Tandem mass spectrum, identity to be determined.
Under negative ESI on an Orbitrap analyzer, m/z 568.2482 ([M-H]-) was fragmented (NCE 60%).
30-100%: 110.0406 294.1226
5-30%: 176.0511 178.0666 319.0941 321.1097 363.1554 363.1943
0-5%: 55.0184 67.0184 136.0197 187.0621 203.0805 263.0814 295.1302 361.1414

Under [M-H]-, neutral M equals 568.2482 + 1.0073 = 569.2555 Da.
Elemental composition C31H32FN7O3 (+0.7 ppm, RDBE 19), picked from 197 formulas within 5 ppm.
Fragment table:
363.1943 C20H23N6O-, loss of C11H8FNO2
361.1414 C19H17N6O2-, loss of C12H14FNO
321.1097 C16H13N6O2-, loss of C15H18FNO
319.0941 C16H11N6O2-, loss of C15H20FNO
110.0406 C6H5FN-, loss of C25H26N6O3
Candidate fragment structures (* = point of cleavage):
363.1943 *Nc1ccc(Nc2ncc3cc(C(=O)N(C)C)n(C4CCCC4)c3n2)cc1
361.1414 *n1c(C(=O)N(C)C)cc2cnc(Nc3ccc(NC(=O)C4(*)CC4)cc3)nc21
321.1097 *C(=O)Nc1ccc(Nc2ncc3cc(C(=O)N(C)C)n(*)c3n2)cc1
319.0941 *C(=O)Nc1ccc(Nc2ncc3cc(C(=O)N(C)C)n(*)c3n2)cc1
Top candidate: CDK9-IN-8, C31H32FN7O3, SMILES CN(C)C(=O)c1cc2cnc(Nc3ccc(NC(=O)C4(C(=O)Nc5ccc(F)cc5)CC4)cc3)nc2n1C1CCCC1
